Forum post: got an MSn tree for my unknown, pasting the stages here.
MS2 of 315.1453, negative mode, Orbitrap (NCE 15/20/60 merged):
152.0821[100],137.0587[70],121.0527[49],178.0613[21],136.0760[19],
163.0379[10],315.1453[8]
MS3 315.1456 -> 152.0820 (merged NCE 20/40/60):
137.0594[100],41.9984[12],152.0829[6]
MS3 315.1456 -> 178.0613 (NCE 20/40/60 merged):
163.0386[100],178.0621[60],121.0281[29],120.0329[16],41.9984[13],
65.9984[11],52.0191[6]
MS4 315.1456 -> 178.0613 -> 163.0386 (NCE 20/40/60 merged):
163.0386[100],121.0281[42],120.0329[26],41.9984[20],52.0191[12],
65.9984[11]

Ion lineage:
C16H19N4O3- -(C9H9NO2)-> C7H10N3O-
C16H19N4O3- -(C8H11NO)-> C8H8N3O2- -(CH3)-> C7H5N3O2-
1. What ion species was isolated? [M-H]-
2. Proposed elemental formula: C16H20N4O3
3. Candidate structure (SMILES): COc1ccc(NC(=O)Nc2c(C)nc(OC)nc2C)c(C)c1
